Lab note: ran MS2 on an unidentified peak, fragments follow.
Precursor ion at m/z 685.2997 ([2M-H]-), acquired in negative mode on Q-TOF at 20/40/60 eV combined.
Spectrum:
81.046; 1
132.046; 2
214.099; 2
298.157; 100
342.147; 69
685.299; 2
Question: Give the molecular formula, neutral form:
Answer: C18H21N3O4
Question: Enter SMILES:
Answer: Cc1cc(C(=O)Nc2cccc(CC(=O)O)c2)n(C2CCOCC2)n1
